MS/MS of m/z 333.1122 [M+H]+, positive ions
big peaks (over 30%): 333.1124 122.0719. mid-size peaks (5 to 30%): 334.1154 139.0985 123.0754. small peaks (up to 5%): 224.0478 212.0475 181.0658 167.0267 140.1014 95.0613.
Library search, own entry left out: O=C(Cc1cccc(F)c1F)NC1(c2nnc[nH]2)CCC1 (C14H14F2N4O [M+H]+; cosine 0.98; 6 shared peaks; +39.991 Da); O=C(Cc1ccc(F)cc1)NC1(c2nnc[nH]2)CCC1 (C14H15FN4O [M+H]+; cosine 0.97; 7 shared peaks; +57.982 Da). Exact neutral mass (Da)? 332.1040. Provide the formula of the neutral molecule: C16H17ClN4O2. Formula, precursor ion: C16H18ClN4O2+. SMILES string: O=C(NC1(c2nnc[nH]2)CCC1)C1COc2ccc(Cl)cc2C1. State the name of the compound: 6-chloro-N-[1-(4H-1,2,4-triazol-3-yl)cyclobutyl]-3,4-dihydro-2H-1-benzopyran-3-carboxamide. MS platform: Bruker timsTOF Pro 2. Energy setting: 20 eV. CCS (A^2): 174.4.
